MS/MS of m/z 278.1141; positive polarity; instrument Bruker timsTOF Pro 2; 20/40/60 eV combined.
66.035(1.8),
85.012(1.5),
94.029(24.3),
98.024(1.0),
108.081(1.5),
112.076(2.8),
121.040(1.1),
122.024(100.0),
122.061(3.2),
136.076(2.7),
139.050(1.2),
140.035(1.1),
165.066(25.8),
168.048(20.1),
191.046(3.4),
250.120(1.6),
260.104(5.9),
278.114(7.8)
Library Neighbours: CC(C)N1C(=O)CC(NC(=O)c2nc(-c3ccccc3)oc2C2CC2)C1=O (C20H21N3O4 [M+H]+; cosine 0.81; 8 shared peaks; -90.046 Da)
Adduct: [M+H]+
Formula: C13H15N3O4
Fragments: 165.066 C8H9N2O2+; 122.024 C6H4NO2+; 94.029 C5H4NO+
Smiles: CC(C)N1C(=O)CC(NC(=O)c2cccnc2O)C1=O
